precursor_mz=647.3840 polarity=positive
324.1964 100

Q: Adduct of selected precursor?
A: [2M+H]+
Q: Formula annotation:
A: C21H25NO2
Q: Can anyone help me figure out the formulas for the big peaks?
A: 324.1964 C21H26NO2+
Q: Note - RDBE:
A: 10
Q: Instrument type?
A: Bruker timsTOF Pro 2
Q: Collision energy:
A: 20 eV
Q: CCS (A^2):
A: 258.9
